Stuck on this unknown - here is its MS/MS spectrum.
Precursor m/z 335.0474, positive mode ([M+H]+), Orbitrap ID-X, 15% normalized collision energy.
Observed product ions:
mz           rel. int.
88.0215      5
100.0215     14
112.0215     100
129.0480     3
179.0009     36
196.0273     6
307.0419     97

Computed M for [M+H]+: 335.0474 - 1.0073 = 334.0401
Of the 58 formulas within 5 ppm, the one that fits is C13H11ClN6OS (-0.7 ppm, RDBE 11).
My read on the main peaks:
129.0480 C5H9N2S+, loss of C8H3ClN4O
112.0215 C5H6NS+, loss of C8H6ClN5O
100.0215 C4H6NS+, loss of C9H6ClN5O
Possible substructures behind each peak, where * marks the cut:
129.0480 *NCc1cnc(C)s1
112.0215 *Cc1cnc(C)s1
100.0215 *c1cnc(C)s1
The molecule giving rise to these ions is Cc1ncc(CNC(=O)c2ccc(-n3cnnn3)cc2Cl)s1 (C13H11ClN6OS).
